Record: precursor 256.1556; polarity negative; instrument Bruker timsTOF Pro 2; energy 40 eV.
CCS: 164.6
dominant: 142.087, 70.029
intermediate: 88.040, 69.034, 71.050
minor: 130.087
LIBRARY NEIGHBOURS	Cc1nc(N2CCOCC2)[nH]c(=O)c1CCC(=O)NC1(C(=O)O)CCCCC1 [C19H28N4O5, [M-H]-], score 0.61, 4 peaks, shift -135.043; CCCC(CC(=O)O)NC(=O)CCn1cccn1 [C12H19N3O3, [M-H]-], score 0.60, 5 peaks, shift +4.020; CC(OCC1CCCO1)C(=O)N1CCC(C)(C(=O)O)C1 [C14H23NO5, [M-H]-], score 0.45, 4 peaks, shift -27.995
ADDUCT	[M-H]-
FORMULA	C13H23NO4
GROUPS	carboxylic acid; amide
SMILES	CCC(C)(CC(=O)O)NC(=O)C(C)OCC1CC1
